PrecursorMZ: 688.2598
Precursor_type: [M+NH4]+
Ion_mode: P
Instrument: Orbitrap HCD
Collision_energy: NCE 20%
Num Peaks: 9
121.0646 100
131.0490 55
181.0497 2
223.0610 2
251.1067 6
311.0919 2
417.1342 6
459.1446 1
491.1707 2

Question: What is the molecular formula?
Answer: C34H38O14
Question: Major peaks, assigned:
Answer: 417.1342 C25H21O6+, 131.0490 C9H7O+, 121.0646 C8H9O+
Question: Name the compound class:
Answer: Prenol lipids / Terpene glycosides
Question: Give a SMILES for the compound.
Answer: COC(=O)C1=COC(OC2OC(CO)C(O)C(O)C2O)C(=CCOC(=O)C=Cc2ccccc2)C1CC(=O)OCCc1ccc(O)cc1
